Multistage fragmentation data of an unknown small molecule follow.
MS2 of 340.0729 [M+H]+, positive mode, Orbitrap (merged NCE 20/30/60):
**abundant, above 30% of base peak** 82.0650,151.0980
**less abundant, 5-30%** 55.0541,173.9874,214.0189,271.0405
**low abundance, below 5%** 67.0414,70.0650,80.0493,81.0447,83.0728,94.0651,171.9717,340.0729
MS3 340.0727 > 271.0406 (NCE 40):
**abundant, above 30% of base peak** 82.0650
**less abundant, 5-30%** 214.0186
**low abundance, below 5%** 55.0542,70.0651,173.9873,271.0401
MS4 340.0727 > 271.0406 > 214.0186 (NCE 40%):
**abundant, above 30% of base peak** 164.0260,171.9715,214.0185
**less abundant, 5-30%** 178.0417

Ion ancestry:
C14H16Cl2N5O+ -(C2H3N3)-> C12H13Cl2N2O+ -(C2H3NO)-> C10H10Cl2N+
formula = C14H15Cl2N5O
smiles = O=C(CN1CCC(n2ccnn2)C1)Nc1ccc(Cl)cc1Cl
